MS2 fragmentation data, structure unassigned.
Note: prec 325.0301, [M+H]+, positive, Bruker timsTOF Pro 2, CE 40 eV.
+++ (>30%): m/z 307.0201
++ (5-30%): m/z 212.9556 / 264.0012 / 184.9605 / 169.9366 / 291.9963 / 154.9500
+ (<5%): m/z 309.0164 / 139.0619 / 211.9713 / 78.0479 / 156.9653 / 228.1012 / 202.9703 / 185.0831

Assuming [M+H]+, what neutral mass results? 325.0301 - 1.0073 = 324.0228 Da.
Allowing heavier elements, C12H13BrN4O2 fits at +2.0 ppm (RDBE 8).
Peak-by-peak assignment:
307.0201 C12H12BrN4O+, loss of water (H2O)
291.9963 C11H9BrN4O+, loss of CH5O
212.9556 C8H6BrO2+, loss of C4H8N4
184.9605 C7H6BrO+, loss of C5H8N4O
154.9500 C6H4Br+, loss of C6H10N4O2
Cleaved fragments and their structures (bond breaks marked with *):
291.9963 *c1cc(Br)cc(C(=O)Nc2nc(C)n(C)n2)c1
212.9556 *C(=O)c1cc(Br)cc(OC)c1
184.9605 *c1cc(Br)cc(OC)c1
154.9500 *c1cc(*)cc(Br)c1
Correct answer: Brc1cc(OC)cc(C(=O)Nc2nc(C)n(C)n2)c1 with formula C12H13BrN4O2
